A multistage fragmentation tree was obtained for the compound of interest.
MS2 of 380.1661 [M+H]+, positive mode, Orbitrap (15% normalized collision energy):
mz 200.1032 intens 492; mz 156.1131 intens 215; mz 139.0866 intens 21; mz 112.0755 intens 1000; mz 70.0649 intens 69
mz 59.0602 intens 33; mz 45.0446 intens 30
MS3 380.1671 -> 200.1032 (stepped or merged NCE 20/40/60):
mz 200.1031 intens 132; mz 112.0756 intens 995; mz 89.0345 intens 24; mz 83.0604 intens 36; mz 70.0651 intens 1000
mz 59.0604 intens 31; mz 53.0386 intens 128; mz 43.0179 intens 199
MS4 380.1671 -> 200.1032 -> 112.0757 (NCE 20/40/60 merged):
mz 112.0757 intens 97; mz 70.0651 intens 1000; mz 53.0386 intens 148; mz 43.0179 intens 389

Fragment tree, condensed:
C14H26N3O9+ -(C6H12O6)-> C8H14N3O3+ -(C2H4N2O2)-> C6H10NO+
Q: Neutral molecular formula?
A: C14H25N3O9
Q: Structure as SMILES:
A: CC1OC(OC2C(O)C(O)C(O)C(O)C2O)C(N)CC1N=C(N)C(=O)O
Q: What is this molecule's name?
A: Kasuminl
